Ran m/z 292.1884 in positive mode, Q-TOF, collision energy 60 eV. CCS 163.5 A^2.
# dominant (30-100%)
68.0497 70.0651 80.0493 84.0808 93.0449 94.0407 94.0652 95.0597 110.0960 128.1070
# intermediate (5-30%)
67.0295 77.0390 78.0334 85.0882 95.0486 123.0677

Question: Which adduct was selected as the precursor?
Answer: [M+H]+
Question: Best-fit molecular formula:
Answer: C13H21N7O
Question: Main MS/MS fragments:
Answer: 128.1070 C7H14NO+, 84.0808 C5H10N+, 70.0651 C4H8N+
Question: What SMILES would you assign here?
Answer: c1(NCCCN2CC(C)OC(C)C2)ccc2nnnn2n1
